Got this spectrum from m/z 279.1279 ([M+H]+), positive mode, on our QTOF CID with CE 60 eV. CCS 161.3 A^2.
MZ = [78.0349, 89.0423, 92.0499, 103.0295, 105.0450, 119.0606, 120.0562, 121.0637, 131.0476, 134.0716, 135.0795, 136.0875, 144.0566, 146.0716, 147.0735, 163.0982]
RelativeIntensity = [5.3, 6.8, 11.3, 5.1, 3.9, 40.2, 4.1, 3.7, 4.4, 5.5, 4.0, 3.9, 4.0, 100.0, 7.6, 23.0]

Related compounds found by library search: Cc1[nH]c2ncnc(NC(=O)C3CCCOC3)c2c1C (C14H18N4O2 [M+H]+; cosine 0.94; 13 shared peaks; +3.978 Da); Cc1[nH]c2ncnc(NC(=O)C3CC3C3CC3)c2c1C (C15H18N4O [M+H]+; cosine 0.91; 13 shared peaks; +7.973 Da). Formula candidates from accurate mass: C7H17F3N4O4 (+1.6 ppm), C13H18N4OS (+1.8 ppm), C10H16F6N2 (-4.1 ppm), C12H23ClN2OS (-4.8 ppm), C10H16F2N4O3 (+5.7 ppm); 21 CHNOPSFCl formulas within 10 ppm. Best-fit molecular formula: C13H18N4OS. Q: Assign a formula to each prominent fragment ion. 163.0982 C8H11N4+; 146.0716 C8H8N3+; 144.0566 C8H6N3+; 134.0716 C7H8N3+; 89.0423 C4H9S+. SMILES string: CCC(SC)C(=O)Nc1ncnc2[nH]c(C)c(C)c12. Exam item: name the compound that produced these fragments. N-{5,6-dimethyl-7H-pyrrolo[2,3-d]pyrimidin-4-yl}-2-(methylsulfanyl)butanamide.
